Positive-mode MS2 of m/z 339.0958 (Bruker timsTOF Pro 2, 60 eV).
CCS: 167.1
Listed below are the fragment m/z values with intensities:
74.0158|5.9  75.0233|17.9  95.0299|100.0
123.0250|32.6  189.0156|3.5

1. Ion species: [M+H]+
2. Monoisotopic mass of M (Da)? 338.0878
3. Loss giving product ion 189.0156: C8H10N2O
4. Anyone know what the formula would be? C16H13F3N2O3
5. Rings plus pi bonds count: 10
6. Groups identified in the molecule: amide; benzene ring; pyridine; trifluoromethyl
7. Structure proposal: c1cnc2c(c1)N(C(=O)c1ccccc1OC(F)(F)F)CC(C)O2
